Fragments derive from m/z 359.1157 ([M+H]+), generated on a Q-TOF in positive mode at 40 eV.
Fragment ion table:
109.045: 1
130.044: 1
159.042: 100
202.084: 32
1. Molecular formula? C15H17F3N4OS
2. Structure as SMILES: CCc1nnc(NC(=O)CN(C)Cc2ccc(C(F)(F)F)cc2)s1
